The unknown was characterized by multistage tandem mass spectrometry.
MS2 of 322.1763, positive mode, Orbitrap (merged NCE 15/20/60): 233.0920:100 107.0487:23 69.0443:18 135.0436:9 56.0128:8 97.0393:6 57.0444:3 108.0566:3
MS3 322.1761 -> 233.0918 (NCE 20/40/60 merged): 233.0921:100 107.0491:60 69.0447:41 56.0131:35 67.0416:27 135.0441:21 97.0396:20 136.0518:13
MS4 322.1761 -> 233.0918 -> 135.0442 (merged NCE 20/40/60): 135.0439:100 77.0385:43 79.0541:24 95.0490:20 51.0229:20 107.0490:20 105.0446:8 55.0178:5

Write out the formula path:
C16H24N3O4+ -(C4H11NO)-> C12H13N2O3+ -(C4H6N2O)-> C8H7O2+
Which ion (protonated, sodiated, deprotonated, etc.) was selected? [M+H]+. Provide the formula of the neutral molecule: C16H23N3O4. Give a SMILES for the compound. COc1cc(CNC(C)(C)CO)ccc1OCc1nc(C)no1.
